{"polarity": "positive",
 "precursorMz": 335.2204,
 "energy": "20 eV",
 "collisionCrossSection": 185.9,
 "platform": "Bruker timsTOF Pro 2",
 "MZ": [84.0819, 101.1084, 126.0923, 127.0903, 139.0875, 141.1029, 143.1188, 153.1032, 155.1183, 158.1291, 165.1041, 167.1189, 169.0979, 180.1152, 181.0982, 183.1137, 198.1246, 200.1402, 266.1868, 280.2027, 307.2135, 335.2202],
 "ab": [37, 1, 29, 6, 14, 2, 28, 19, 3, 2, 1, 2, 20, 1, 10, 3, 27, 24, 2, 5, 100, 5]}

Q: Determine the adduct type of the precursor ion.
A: [M+H]+
Q: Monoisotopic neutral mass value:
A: 334.2117
Q: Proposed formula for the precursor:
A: C16H27N6O2+
Q: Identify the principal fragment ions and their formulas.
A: 169.0979 C8H13N2O2+, 153.1032 C8H13N2O+, 143.1188 C7H15N2O+, 126.0923 C7H12NO+, 84.0819 C5H10N+
Q: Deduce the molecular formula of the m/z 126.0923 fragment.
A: C7H12NO+
Q: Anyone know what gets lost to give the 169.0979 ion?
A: C8H14N4
Q: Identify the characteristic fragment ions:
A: 84.0819 = tetrahydropyridinium (piperidine type)
Q: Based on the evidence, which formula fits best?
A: C16H26N6O2
Q: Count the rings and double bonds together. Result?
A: 7
Q: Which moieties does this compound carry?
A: amide; piperidine
Q: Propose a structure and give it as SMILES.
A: N(C(C)=O)C1CCCN(C(=O)Cn2nnnc2C2CCCCC2)C1
